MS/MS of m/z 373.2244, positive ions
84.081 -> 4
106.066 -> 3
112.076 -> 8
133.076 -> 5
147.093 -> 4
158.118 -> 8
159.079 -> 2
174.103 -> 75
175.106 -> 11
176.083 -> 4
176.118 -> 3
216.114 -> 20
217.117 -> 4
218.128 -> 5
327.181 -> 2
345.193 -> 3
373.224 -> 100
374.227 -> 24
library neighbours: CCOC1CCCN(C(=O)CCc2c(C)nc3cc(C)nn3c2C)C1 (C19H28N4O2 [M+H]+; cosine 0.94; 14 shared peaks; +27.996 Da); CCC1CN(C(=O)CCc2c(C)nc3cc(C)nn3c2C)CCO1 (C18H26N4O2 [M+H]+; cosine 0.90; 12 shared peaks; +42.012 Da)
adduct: [M+H]+
candidate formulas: C11H30FN8O3P (+2.3 ppm), C20H28N4O3 (+2.6 ppm), C18H30F2N4S (+3.2 ppm); 49 CHNOPSFCl formulas within 10 ppm
formula: C20H28N4O3
diagnostic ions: 84.081 = tetrahydropyridinium (piperidine type)
smiles: CCOC(=O)C1CCN(C(=O)CCc2c(C)nc3cc(C)nn3c2C)CC1
instrument: Bruker timsTOF Pro 2
collision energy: 20/40/60 eV combined
ccs: 186.1
